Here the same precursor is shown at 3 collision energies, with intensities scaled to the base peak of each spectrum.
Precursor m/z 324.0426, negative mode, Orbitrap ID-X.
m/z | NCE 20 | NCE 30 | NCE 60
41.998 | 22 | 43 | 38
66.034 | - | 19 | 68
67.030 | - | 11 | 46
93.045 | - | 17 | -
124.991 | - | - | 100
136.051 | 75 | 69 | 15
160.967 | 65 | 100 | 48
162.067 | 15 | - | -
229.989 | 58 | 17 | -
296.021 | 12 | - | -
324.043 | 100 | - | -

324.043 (C13H12Cl2N5O-) dominates at low energy and 124.991 (C5H2ClN2-) at high energy.
ADDUCT	[M-H]-
FRAGMENTS	229.989 C8H6Cl2N3O-; 162.067 C8H8N3O-; 160.967 C5H3Cl2N2-; 136.051 C6H6N3O-; 124.991 C5H2ClN2-; 93.045 C5H5N2-; 67.030 C3H3N2-; 66.034 C4H4N-
FORMULA	C13H13Cl2N5O
SMILES	C1CN(C(=O)c2ccn[nH]2)CCN1c1ncc(Cl)cc1Cl
